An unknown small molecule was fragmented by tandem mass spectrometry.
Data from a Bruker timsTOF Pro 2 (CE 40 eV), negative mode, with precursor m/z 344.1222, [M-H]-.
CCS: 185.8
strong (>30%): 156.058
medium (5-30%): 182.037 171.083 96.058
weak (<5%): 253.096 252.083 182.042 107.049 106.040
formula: C18H17F2N3O2
smiles: COc1ccc2cccc(CC(=O)NCc3nccn3C(F)F)c2c1
